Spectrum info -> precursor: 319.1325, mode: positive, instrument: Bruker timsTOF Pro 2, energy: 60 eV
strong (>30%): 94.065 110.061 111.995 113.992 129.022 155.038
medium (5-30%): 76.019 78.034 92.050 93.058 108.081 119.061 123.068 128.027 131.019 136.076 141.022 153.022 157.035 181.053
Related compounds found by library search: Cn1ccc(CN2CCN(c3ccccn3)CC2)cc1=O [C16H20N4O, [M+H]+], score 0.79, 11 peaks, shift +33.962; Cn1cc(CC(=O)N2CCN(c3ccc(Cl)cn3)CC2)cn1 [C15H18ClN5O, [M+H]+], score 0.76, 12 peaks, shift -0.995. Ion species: [M+H]+. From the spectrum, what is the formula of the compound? C16H19ClN4O. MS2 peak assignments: 155.038 C7H8ClN2+, 111.995 C5H3ClN+, 94.065 C6H8N+. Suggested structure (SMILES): Cn1ccc(CN2CCN(c3ccc(Cl)cn3)CC2)cc1=O.
